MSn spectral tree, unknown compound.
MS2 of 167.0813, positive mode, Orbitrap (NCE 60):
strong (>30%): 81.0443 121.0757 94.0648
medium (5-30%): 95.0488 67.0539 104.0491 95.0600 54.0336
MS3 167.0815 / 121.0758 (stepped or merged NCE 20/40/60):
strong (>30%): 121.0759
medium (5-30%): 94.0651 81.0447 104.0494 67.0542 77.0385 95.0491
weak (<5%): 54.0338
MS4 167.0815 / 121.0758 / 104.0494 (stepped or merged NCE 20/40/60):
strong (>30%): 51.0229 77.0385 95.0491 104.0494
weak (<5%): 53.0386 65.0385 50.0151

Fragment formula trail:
C8H11N2O2+, minus CH2O2 gives C7H9N2+, minus H3N gives C7H6N+
ADDUCT: [M+H]+
FORMULA: C8H10N2O2
SMILES: O=C(O)C1CCn2cncc2C1
